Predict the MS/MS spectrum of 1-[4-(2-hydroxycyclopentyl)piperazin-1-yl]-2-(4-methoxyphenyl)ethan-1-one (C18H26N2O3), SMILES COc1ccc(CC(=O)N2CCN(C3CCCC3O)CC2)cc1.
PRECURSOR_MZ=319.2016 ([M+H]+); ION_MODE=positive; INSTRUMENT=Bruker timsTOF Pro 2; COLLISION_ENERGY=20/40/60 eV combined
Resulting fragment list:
- MODERATE (5-30%): 77.039 [C6H5+] 87.092 [C4H11N2+] 91.054 [C7H7+] 153.139 [C9H17N2+] 276.160 [C16H22NO3+]
- INTENSE (>30%): 121.065 [C8H9O+] 171.150 [C9H19N2O+] 319.202 [C18H27N2O3+]
